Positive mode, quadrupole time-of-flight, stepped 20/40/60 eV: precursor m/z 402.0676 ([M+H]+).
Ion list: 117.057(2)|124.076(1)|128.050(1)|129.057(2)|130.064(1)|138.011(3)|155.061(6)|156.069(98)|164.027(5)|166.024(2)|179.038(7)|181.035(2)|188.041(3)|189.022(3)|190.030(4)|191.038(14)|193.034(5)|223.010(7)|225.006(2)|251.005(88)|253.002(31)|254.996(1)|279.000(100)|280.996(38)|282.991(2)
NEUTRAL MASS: 401.0601
PRECURSOR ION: C19H17ClN3O3S+
FRAGMENTS: 279.000 C12H8ClN2O2S+; 251.005 C11H8ClN2OS+; 223.010 C10H8ClN2S+; 189.022 C10H6ClN2+; 179.038 C9H8ClN2+; 155.061 C10H7N2+; 138.011 C5H4N3S+
FORMULA: C19H16ClN3O3S
RDBE: 13
GROUPS: amide, methoxy, thioether, benzene ring, aryl chloride
SMILES: COc1cccc(NC(=O)CSc2nccn(-c3cccc(Cl)c3)c2=O)c1
NAME: 2-{[4-(3-chlorophenyl)-3-oxo-3,4-dihydropyrazin-2-yl]sulfanyl}-N-(3-methoxyphenyl)acetamide
